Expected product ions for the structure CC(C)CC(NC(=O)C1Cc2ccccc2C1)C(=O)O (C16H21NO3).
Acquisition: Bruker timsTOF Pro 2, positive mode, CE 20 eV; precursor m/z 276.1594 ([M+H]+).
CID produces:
high (30-100%):
86.097 [C5H12N+] / 117.071 [C9H9+] / 132.103 [C6H14NO2+]
mid (5-30%):
145.066 [C10H9O+] / 230.155 [C15H20NO+]
low (0-5%):
276.161 [C16H22NO3+]
CCS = 164.4
